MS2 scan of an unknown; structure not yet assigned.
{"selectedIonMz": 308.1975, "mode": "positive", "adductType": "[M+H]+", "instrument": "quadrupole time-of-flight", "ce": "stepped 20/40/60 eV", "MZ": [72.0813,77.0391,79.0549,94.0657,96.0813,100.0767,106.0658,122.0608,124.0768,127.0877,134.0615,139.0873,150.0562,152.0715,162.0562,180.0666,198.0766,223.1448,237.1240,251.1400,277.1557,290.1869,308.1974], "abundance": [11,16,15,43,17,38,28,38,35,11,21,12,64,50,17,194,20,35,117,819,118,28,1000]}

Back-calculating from [M+H]+, 308.1975 - 1.0073 yields a neutral mass of 307.1902 Da.
14 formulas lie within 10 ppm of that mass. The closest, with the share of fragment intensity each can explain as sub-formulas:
C9H25N9OS -0.2 ppm, 93%
C16H25N3O3 +2.1 ppm, 99%
C11H26ClN7O +4.8 ppm, 87%
C9H22FN9O2 +7.1 ppm, 87%
Fragment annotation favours C16H25N3O3, with a +2.1 ppm error and RDBE of 6.
Explained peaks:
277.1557 C15H21N2O3+, loss of methylamine (CH5N)
251.1400 C13H19N2O3+, loss of C3H7N
237.1240 C12H17N2O3+, loss of C4H9N
180.0666 C9H10NO3+, loss of C7H16N2
152.0715 C8H10NO2+, loss of C8H16N2O
150.0562 C8H8NO2+, loss of C8H18N2O
122.0608 C7H8NO+, loss of C9H18N2O2
100.0767 C5H10NO+, loss of C11H16N2O2
94.0657 C6H8N+, loss of C10H18N2O3
Fragment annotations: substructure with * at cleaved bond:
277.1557 *C(C)CN(CC(*)C)C(=O)c1coc(C2CCOCC2)n1
180.0666 *C(=O)c1coc(C2CCOCC2)n1
152.0715 *c1coc(C2CCOCC2)n1
150.0562 *c1coc(C2CCOCC2)n1
Match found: C16H25N3O3 / CC1CN(C(=O)c2coc(C3CCOCC3)n2)CC(C)N1C
